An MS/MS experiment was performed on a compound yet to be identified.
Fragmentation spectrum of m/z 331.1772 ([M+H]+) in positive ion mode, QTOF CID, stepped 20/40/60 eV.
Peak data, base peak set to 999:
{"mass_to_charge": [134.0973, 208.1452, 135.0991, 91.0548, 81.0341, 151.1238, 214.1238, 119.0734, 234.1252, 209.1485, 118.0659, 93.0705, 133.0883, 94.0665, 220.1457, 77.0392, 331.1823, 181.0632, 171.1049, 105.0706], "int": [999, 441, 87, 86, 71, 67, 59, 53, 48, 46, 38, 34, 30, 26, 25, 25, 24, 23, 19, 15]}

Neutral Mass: 330.1692
Precursor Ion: C17H23N4O3+
Fragments: 208.1452 C11H18N3O+; 151.1238 C9H15N2+; 134.0973 C9H12N+; 91.0548 C7H7+; 81.0341 C5H5O+
Diagnostic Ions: 91.0548 = benzyl/tropylium; 77.0392 = phenyl
Formula: C17H22N4O3
Rdbe: 9
Groups: amide, aniline nitrogen, urea, benzene ring, furan
Smiles: CN(C)c1cccc(CNC(=O)CNC(=O)NCc2ccco2)c1
Name: N-{[3-(dimethylamino)phenyl]methyl}-2-({[(furan-2-yl)methyl]carbamoyl}amino)acetamide
